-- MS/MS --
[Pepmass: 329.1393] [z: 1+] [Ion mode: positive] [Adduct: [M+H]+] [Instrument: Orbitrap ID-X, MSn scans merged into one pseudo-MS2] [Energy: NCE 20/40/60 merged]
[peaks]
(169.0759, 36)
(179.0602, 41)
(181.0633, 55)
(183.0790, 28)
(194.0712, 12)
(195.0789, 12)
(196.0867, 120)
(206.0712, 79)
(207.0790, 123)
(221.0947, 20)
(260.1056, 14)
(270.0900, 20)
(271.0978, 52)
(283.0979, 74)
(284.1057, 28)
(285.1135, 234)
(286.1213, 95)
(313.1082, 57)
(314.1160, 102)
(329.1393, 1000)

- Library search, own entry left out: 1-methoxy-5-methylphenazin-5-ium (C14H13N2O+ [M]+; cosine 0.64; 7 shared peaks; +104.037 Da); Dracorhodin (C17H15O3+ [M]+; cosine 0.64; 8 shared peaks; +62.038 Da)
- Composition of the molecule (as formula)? C20H16N4O
- Which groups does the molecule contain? methoxy, aniline nitrogen, nitrile, benzene ring, pyridine, imidazole
- Compound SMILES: COc1cccc(Nc2cc(C)c(C#N)c3nc4ccccc4n23)c1
